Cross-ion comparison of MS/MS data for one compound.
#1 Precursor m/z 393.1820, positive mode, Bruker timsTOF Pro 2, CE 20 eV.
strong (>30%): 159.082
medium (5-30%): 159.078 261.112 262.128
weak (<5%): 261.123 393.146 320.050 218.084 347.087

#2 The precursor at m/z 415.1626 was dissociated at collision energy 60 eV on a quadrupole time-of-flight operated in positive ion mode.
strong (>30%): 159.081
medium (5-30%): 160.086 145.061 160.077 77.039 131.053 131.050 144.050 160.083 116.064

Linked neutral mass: 392.1747 from 393.1820 as [M+H]+; 392.1734 from 415.1626 as [M+Na]+
Formula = C23H24N2O4
Fragments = from the [M+Na]+ precursor, 160.077 C10H10NO+; 159.081 C11H11O+; 131.050 C9H7O+; 116.064 C9H8+; 77.039 C6H5+
Name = N-[3-({[(1S)-1-(3-methyl-1-benzofuran-2-yl)ethyl]carbamoyl}methoxy)phenyl]cyclopropanecarboxamide
Smiles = Cc1c(C(C)NC(=O)COc2cccc(NC(=O)C3CC3)c2)oc2ccccc12
